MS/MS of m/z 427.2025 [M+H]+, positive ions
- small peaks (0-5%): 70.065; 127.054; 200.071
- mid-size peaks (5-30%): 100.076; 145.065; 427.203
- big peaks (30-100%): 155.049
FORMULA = C27H26N2O3
PRECURSOR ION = C27H27N2O3+
FRAGMENTS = 155.049 C11H7O+; 127.054 C10H7+; 100.076 C5H10NO+
DIAGNOSTIC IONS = 100.076 = methylene-morpholinium
SMILES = Cc1c(C(=O)c2cccc3ccccc23)c2cccc3c2n1C(CN1CCOCC1)CO3
INSTRUMENT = Orbitrap ID-X
COLLISION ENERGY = merged NCE 20/30/45/60
